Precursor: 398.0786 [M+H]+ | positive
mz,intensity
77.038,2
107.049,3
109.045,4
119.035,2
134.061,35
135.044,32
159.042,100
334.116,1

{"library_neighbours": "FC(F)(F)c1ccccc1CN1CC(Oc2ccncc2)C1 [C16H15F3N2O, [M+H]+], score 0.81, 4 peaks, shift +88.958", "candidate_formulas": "C17H14F3N3O3S (+1.3 ppm), C23H12FN3OS (+7.1 ppm), C16H13F6NO4 (-8.9 ppm); 195 CHNOPSFCl formulas within 10 ppm", "formula": "C17H14F3N3O3S", "groups": "sulfone; methoxy; benzene ring; trifluoromethyl", "name": "5-(4-methoxyphenyl)-3-{[4-(trifluoromethyl)phenyl]methanesulfonyl}-1H-1,2,4-triazole", "smiles": "COc1ccc(-c2nc(S(=O)(=O)Cc3ccc(C(F)(F)F)cc3)n[nH]2)cc1", "instrument": "Bruker timsTOF Pro 2", "collision_energy": "40 eV", "ccs": "184.1"}
